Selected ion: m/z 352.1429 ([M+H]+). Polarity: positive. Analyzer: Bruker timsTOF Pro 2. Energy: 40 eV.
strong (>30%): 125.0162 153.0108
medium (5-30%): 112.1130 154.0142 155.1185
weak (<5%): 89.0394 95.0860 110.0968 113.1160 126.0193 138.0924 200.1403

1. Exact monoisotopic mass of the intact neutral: 351.1350
2. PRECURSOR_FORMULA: C17H23ClN3O3+
3. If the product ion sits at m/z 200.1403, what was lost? C8H5ClO
4. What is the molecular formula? C17H22ClN3O3
5. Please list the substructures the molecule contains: amide; secondary amine; benzene ring; aryl chloride
6. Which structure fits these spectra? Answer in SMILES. O=C(NCC1CCCNCC1)C(=O)NC1COc2ccc(Cl)cc21
